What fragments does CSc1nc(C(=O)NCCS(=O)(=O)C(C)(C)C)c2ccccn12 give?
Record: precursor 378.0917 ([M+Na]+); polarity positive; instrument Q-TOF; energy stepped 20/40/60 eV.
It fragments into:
major:
378.093 322.029
moderate:
256.051 184.060 242.037 324.024 185.016 183.051
